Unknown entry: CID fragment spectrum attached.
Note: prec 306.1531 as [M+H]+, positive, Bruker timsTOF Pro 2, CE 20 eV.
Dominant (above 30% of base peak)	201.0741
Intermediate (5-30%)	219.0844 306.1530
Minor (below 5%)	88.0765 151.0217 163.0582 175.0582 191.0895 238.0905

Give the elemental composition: C17H23NO2S
Which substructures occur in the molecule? amide; alcohol; thioether; benzene ring; pyrrolidine
Give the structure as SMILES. Cc1ccc(SC2CCCC2)c(C(=O)N2CCC(O)C2)c1
